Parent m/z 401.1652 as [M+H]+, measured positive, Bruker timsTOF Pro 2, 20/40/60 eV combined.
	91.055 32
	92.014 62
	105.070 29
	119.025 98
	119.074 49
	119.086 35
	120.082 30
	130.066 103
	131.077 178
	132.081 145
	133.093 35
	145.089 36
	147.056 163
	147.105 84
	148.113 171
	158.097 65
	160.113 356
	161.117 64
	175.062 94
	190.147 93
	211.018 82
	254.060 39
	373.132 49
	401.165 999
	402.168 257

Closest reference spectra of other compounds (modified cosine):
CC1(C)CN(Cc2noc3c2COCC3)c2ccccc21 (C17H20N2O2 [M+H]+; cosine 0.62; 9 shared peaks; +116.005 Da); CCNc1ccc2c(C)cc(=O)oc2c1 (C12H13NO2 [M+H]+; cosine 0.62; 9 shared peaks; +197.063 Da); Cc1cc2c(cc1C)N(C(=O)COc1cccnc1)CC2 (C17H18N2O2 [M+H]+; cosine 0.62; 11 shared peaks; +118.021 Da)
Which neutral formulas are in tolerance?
C20H24N4O3S (+2.5 ppm), C14H26F2N4O5S (-3.2 ppm), C16H24N4O8 (-3.7 ppm), C17H28ClF3N2OS (+4.1 ppm), C21H27ClF2O3 (-9.4 ppm); 132 CHNOPSFCl formulas within 10 ppm
Elemental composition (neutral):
C20H24N4O3S
Write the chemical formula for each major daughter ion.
160.113 C11H14N+; 148.113 C10H14N+; 147.056 C8H7N2O+
Anyone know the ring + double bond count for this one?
11
Connectivity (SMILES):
CCc1ccc(C2CNCCN2S(=O)(=O)c2cnc3onc(CC)c3c2)cc1
Substance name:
1-({3-ethyl-[1,2]oxazolo[5,4-b]pyridin-5-yl}sulfonyl)-2-(4-ethylphenyl)piperazine
